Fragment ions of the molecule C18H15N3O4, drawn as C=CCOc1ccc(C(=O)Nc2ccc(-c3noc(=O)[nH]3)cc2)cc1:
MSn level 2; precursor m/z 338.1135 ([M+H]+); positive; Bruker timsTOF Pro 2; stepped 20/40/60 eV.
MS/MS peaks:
| m/z | rel. int. | ion |
|---|---|---|
| 338.114 | 55 | C18H16N3O4+ |
| 176.046 | 3 | C8H6N3O2+ |
| 161.060 | 100 | C10H9O2+ |
| 133.065 | 6 | C9H9O+ |
| 133.039 | 3 | C7H5N2O+ |
| 121.029 | 27 | C7H5O2+ |
| 119.049 | 13 | C8H7O+ |
| 115.055 | 5 | C9H7+ |
| 107.049 | 4 | C7H7O+ |
| 105.070 | 16 | C8H9+ |
| 103.054 | 4 | C8H7+ |
| 93.034 | 4 | C6H5O+ |
| 92.026 | 3 |  |
| 91.055 | 6 | C7H7+ |
| 79.055 | 3 | C6H7+ |
| 77.039 | 3 | C6H5+ |
CCS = 191.5
